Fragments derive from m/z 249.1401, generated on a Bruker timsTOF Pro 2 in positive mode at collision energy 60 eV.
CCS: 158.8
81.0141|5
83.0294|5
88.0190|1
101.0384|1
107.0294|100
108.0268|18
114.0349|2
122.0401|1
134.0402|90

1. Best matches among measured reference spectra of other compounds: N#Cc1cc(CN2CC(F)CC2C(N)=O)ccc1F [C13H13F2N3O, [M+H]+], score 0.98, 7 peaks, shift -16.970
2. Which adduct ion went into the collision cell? [M+H]+
3. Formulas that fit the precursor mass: C14H17FN2O (+1.3 ppm), C16H21Cl (-1.4 ppm), C12H22FO2P (-5.3 ppm), C9H17F5N2 (+6.6 ppm), C14H20N2S (-7.6 ppm); 10 CHNOPSFCl formulas within 10 ppm
4. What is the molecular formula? C14H17FN2O
5. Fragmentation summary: 134.0402 C8H5FN+, 107.0294 C7H4F+
6. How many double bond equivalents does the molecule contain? 7
7. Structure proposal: CC1(C)COCCN1Cc1cc(C#N)ccc1F
8. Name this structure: 3-[(3,3-dimethylmorpholin-4-yl)methyl]-4-fluorobenzonitrile
